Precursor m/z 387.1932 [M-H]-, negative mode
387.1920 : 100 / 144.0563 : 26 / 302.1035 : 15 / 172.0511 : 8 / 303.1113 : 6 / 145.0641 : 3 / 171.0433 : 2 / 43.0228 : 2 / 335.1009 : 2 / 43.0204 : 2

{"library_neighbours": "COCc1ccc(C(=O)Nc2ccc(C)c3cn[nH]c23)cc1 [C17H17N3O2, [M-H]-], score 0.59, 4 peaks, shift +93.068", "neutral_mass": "388.2012", "candidate_formulas": "C22H24N6O (-1.8 ppm), C16H29ClF4N4 (-3.1 ppm), C15H29N6O4P (+4.3 ppm), C14H31ClF2N6S (+4.4 ppm); 39 CHNOPSFCl formulas within 5 ppm", "formula": "C22H24N6O", "smiles": "CC1CCCN1Cc1nc2ccc(NC(=O)c3ccc4c(cnn4C)c3)cc2[nH]1", "instrument": "Orbitrap ID-X", "collision_energy": "NCE 20/60 merged"}
